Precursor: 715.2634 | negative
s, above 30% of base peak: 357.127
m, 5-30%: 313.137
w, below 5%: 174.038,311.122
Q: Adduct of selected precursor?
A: [2M-H]-
Q: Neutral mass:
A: 358.1351
Q: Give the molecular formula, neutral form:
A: C19H22N2O3S
Q: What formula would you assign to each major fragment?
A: 174.038 C10H8NS-
Q: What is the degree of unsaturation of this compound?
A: 10
Q: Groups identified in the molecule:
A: carboxylic acid, amide, benzene ring, piperidine, thiazole
Q: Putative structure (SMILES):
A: Cc1csc(-c2cccc(C(=O)N3CCCC(CCC(=O)O)C3)c2)n1
Q: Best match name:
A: 3-{1-[3-(4-methyl-1,3-thiazol-2-yl)benzoyl]piperidin-3-yl}propanoic acid
Q: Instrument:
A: Bruker timsTOF Pro 2
Q: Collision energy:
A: 20/40/60 eV combined
Q: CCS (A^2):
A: 258.6
